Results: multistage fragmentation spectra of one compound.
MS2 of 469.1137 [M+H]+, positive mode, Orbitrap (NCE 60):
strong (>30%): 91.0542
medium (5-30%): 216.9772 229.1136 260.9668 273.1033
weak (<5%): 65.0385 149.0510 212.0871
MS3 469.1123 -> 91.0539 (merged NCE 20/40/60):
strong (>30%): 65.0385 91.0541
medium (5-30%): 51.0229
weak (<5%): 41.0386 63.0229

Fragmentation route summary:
C21H27BrFN2O4+ -(C14H20BrFN2O4)-> C7H7+
1. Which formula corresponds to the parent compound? C21H26BrFN2O4
2. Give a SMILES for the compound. c1ccc(COCC(O)CNc2cc(F)c(NC(=O)OC(C)(C)C)cc2Br)cc1
